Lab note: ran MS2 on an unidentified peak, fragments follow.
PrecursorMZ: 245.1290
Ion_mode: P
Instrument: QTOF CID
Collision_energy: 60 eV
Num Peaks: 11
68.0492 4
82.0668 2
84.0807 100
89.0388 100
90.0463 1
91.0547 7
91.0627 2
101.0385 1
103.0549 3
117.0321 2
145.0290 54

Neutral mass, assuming [M+H]+: 245.1290 - 1.0073 = 244.1217 Da.
Mass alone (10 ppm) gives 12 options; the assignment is C14H16N2O2, error +2.2 ppm, RDBE 8.
Taking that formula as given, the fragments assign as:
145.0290 C9H5O2+, loss of C5H12N2
91.0547 C7H7+, loss of C7H10N2O2
89.0388 C7H5+, loss of C7H12N2O2
84.0807 C5H10N+, loss of C9H7NO2; tetrahydropyridinium (piperidine type)
68.0492 C4H6N+, loss of C10H11NO2
Which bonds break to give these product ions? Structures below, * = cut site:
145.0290 *C(=O)c1cc2ccccc2o1
84.0807 *C1CCCNC1
68.0492 *CCCNC*
The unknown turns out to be N-(piperidin-3-yl)-1-benzofuran-2-carboxamide; its formula is C14H16N2O2 and its SMILES is O=C(NC1CCCNC1)c1cc2ccccc2o1.
